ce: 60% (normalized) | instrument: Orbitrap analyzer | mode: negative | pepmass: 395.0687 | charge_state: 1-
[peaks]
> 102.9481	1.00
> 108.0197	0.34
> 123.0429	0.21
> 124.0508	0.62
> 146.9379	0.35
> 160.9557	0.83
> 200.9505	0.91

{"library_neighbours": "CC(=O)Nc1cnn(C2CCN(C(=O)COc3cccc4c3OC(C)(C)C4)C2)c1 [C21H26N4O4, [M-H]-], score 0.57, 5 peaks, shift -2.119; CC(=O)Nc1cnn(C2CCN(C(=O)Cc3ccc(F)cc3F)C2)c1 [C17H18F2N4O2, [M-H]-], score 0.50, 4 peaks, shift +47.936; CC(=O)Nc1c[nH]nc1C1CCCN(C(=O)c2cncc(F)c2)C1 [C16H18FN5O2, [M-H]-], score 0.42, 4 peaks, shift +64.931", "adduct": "[M-H]-", "formula": "C17H18Cl2N4O3", "smiles": "CC(=O)Nc1cnn(C2CCN(C(=O)COc3ccc(Cl)cc3Cl)C2)c1", "name": "N-(1-{1-[2-(2,4-dichlorophenoxy)acetyl]pyrrolidin-3-yl}-1H-pyrazol-4-yl)acetamide"}
